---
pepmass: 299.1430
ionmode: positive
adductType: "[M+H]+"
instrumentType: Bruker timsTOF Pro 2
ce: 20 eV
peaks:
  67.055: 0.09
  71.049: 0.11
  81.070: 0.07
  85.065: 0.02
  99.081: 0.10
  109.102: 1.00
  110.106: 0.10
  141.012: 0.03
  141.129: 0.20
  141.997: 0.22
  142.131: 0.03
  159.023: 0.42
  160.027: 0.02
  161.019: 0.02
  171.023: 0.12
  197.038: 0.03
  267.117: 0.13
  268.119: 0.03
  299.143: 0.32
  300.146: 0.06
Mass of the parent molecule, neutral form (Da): 298.1351. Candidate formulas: C22H18O (-0.1 ppm), C14H22N2O3S (+2.0 ppm), C19H19FO2 (-4.0 ppm), C11H20F2N2O5 (+5.7 ppm); 30 CHNOPSFCl formulas within 10 ppm. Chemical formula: C14H22N2O3S. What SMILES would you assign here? CCC1(CC)C(NC(=O)c2csc(CO)n2)CC1OC.
